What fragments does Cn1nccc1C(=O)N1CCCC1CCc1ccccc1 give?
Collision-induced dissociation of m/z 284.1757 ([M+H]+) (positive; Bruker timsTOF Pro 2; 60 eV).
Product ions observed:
- >30%: 91.0548
- 5-30%: 109.0401,115.0547,117.0704
- <5%: 95.0611,129.0699,131.0857,105.0704
Collision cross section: 166.3
